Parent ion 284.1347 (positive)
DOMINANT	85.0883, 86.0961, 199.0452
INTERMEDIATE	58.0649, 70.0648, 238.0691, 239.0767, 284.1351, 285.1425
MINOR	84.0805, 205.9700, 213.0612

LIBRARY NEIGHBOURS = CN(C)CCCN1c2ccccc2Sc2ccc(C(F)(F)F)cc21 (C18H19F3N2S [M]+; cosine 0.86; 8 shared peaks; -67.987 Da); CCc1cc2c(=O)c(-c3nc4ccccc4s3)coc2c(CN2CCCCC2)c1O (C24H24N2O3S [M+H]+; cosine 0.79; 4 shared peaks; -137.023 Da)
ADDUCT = [M]+
FORMULA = C17H20N2S
FRAGMENTS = 199.0452 C12H9NS+; 86.0961 C5H12N+; 85.0883 C5H11N+
DIAGNOSTIC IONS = 58.0649 = dimethyliminium
NAME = promazine
SMILES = CN(C)CCCN1c2ccccc2Sc2ccccc21
INSTRUMENT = Orbitrap ID-X
COLLISION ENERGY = NCE 15
